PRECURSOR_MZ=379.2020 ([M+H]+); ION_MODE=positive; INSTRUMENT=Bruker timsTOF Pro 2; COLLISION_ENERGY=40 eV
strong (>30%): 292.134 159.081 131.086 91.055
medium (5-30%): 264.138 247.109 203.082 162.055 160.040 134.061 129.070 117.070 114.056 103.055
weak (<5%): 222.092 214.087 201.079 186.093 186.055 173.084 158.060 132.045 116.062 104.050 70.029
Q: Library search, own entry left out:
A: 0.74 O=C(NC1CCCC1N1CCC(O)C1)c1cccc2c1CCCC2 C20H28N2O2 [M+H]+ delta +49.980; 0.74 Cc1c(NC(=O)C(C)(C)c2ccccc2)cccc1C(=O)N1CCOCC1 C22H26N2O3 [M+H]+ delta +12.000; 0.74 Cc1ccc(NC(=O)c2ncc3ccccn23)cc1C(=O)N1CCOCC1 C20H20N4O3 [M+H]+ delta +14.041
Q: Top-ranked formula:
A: C23H26N2O3
Q: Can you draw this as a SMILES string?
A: Cc1c(NC(=O)C2(Cc3ccccc3)CC2)cccc1C(=O)N1CCOCC1
